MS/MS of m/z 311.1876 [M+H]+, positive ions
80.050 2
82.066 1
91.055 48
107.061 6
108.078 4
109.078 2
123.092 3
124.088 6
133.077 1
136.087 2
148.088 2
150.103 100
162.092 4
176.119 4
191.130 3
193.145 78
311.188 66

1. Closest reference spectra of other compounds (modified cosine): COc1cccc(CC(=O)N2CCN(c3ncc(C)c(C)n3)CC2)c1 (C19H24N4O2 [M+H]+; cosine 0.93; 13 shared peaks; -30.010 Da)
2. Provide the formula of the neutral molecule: C18H22N4O
3. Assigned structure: C(CC1(CCC#C)N=N1)C(=O)NC(c1ccccn1)C1CCC1
4. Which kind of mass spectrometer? Bruker timsTOF Pro 2
5. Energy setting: stepped 20/40/60 eV
6. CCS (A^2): 168.3
